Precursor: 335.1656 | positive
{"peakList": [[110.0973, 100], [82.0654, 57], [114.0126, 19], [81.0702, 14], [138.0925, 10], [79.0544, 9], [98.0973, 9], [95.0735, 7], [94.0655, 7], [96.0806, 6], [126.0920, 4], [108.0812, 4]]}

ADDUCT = [M+H]+
FORMULA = C15H22N6OS
FRAGMENTS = 138.0925 C8H12NO+; 114.0126 C3H4N3S+; 110.0973 C7H12N+; 98.0973 C6H12N+; 95.0735 C6H9N+; 82.0654 C5H8N+; 81.0702 C6H9+; 79.0544 C6H7+
SMILES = Cc1cc(C)nn1CC1CCCCN1CC(=O)Nc1nncs1
INSTRUMENT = Bruker timsTOF Pro 2
COLLISION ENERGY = 60 eV
CCS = 177.9
